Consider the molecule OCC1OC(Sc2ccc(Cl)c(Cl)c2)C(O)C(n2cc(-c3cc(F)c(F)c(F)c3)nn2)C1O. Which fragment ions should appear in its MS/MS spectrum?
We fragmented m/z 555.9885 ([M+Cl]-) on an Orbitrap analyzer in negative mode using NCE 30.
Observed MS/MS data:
294.0493/5% 198.0282/6%[C8H3F3N3-] 176.9335/100%[C6H3Cl2S-]
